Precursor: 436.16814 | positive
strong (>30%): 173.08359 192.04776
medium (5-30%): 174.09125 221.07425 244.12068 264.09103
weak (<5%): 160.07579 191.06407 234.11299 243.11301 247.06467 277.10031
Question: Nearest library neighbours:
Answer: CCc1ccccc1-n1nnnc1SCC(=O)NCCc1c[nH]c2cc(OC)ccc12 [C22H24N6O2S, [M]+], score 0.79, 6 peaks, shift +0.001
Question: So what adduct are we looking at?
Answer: [M]+
Question: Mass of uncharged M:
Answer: 436.1681
Question: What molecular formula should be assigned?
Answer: C22H24N6O2S
Question: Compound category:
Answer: Tetrazoles
Question: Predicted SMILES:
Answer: COc1ccc2c(CCNC(=O)C(C)Sc3nnnn3-c3cccc(C)c3)c[nH]c2c1
Question: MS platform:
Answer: Orbitrap ID-X
Question: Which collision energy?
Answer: 20% (normalized)
